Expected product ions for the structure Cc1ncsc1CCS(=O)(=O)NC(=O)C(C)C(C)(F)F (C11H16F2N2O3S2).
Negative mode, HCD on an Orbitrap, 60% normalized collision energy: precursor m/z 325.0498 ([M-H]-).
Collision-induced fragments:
abundant, > 30 %: 41.998 | less abundant, 5–30 %: 116.051 / 96.045 | low abundance, ≤ 5 %: 183.011
